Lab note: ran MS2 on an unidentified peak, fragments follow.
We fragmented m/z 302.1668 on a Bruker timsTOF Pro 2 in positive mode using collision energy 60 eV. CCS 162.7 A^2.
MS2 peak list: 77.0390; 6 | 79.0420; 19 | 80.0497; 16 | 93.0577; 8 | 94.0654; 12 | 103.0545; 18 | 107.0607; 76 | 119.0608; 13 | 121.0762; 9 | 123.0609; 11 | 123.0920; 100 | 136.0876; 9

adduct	[M+H]+
formula	C17H20FN3O
smiles	CN(C)c1ccncc1CNC1CCOc2ccc(F)cc21
